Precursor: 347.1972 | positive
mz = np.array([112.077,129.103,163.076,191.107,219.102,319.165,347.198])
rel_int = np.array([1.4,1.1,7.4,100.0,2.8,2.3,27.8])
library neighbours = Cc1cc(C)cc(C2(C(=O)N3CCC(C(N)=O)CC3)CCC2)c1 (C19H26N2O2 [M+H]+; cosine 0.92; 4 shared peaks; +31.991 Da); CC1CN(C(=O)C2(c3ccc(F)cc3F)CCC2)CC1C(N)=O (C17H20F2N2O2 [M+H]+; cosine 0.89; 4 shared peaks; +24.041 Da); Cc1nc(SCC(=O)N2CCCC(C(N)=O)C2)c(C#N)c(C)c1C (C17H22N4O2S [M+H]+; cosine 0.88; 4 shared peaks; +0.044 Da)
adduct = [M+H]+
candidate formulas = C11H28ClFN6O3 (+1.1 ppm), C19H26N2O4 (+1.9 ppm), C17H31FN2S2 (-3.9 ppm), C13H27N6O3P (+4.9 ppm), C19H27ClN4 (-7.2 ppm); 38 CHNOPSFCl formulas within 10 ppm
formula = C19H26N2O4
precursor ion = C19H27N2O4+
fragments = 191.107 C12H15O2+; 163.076 C10H11O2+
rdbe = 8
smiles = COc1ccc(C2(C(=O)NC3CCC(=O)NC3C)CCC2)cc1OC
instrument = Bruker timsTOF Pro 2
collision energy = 20 eV
ccs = 178.1
